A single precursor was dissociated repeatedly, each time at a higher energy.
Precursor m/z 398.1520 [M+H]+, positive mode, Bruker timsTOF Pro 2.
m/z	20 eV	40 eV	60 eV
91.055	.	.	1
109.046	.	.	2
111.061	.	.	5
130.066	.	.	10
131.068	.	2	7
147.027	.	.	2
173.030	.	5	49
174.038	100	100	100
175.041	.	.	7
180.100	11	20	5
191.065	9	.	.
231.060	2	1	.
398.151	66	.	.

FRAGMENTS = 180.100 C8H13F3N+
FORMULA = C19H22F3N3OS
SMILES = O=C(CNC1CCCCC1C(F)(F)F)NC(c1ccccc1)c1nccs1
